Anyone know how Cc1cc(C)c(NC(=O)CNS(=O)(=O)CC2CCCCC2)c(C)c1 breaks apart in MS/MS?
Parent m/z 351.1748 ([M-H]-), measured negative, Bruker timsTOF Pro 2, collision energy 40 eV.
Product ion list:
63.9627, 3 / 134.0980, 30 / 161.0643, 3 / 173.1087, 30 / 176.0755, 7 / 191.1193, 100
